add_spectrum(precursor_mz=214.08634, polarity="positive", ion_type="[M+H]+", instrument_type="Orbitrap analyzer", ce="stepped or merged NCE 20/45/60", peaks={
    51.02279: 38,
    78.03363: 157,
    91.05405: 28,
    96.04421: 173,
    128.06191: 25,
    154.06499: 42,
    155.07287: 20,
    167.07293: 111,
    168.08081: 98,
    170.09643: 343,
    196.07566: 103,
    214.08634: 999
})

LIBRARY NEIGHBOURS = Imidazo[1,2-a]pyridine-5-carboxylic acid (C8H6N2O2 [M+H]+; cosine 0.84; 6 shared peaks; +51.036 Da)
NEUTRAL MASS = 213.0790
FORMULA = C13H11NO2
FRAGMENTS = 196.07566 C13H10NO+; 170.09643 C12H12N+; 168.08081 C12H10N+; 167.07293 C12H9N+; 154.06499 C11H8N+; 78.03363 C5H4N+
NAME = 2-methyl-3-(pyridin-2-yl)benzoic acid
SMILES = Cc1c(C(=O)O)cccc1-c1ccccn1
